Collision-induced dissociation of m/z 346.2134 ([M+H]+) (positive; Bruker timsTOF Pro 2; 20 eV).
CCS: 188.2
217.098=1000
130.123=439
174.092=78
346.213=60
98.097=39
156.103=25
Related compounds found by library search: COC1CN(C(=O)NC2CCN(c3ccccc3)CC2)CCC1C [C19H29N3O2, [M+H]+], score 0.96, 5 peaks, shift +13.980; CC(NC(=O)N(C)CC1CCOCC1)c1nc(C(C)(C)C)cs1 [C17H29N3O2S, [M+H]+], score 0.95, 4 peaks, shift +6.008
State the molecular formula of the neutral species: C19H27N3O3
Which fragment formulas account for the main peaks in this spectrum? 217.098 C12H13N2O2+, 174.092 C11H12NO+, 130.123 C7H16NO+, 98.097 C6H12N+
The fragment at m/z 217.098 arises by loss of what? C7H15NO
Substructure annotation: lactam; methoxy; urea; benzene ring; piperidine
Enter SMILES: COC1CCN(C(=O)NCCN2CCc3ccccc3C2=O)C(C)C1
